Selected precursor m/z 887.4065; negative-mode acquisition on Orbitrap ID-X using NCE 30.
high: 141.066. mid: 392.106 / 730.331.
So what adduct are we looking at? [M-H]-
Elemental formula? C49H54F2N8O6
SMILES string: COC(=O)NC(C(=O)N1CC2(CC2)CC1c1ncc(-c2ccc3c(c2)C(F)(F)c2cc(-c4ccc5nc(C6C7CCC(C7)N6C(=O)C(NC(=O)OC)C(C)C)[nH]c5c4)ccc2-3)[nH]1)C(C)C
Can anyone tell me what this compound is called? Ledipasvir
